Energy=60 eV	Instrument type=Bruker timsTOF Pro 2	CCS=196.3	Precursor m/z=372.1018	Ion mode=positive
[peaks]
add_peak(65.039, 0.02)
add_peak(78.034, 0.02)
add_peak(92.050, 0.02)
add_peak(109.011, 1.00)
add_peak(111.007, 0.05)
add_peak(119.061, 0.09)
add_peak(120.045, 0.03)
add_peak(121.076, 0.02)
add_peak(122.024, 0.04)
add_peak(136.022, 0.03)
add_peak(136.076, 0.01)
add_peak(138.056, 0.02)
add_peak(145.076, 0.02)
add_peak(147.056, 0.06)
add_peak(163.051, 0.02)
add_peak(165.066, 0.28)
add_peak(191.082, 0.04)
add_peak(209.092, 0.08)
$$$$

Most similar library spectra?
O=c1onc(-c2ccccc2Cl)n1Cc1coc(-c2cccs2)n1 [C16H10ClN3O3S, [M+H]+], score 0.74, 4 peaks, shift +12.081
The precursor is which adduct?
[M+H]+
Which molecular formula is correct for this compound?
C18H17N3O4S
What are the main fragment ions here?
209.092 C10H13N2O3+, 165.066 C8H9N2O2+, 119.061 C7H7N2+
What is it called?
[2-(thiophen-2-yl)-1,3-oxazol-4-yl]methyl 6-(morpholin-4-yl)pyridine-3-carboxylate
Any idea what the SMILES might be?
O=C(OCc1coc(-c2cccs2)n1)c1ccc(N2CCOCC2)nc1
